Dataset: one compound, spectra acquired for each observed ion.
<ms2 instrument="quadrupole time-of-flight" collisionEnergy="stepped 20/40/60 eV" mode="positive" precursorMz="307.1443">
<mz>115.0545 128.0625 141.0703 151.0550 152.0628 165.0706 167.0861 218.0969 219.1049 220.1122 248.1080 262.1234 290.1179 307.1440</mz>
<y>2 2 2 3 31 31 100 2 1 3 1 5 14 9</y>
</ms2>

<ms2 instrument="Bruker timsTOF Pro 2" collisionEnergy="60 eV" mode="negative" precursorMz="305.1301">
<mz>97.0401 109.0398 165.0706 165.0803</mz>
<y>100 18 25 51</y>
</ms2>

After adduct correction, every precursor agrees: 306.1370 from 307.1443 as [M+H]+, 306.1374 from 305.1301 as [M-H]-.
1. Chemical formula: C19H18N2O2
2. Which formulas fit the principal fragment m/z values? from the [M-H]- precursor, 165.0706 C13H9-, 109.0398 C5H5N2O-, 97.0401 C4H5N2O-
3. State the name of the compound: N-(5-methyl-1,2-oxazol-4-yl)-3,3-diphenylpropanamide
4. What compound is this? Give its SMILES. Cc1oncc1NC(=O)CC(c1ccccc1)c1ccccc1
